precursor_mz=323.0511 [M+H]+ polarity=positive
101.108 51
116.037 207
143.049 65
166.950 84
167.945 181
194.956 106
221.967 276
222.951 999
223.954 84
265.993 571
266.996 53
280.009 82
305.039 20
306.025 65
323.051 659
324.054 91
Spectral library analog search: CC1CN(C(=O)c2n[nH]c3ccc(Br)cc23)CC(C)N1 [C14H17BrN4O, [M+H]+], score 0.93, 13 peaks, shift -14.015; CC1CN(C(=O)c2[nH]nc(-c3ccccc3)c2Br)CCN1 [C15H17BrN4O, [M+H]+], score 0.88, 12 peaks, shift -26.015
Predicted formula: C13H15BrN4O
Assigned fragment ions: 265.993 C10H9BrN3O+; 222.951 C8H4BrN2O+; 221.967 C8H5BrN3+; 194.956 C7H4BrN2+; 116.037 C7H4N2+
Annotation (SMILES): CC1CN(C(=O)c2n[nH]c3ccc(Br)cc23)CCN1
Instrument: Bruker timsTOF Pro 2
Which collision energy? 20/40/60 eV combined
CCS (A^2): 172.6
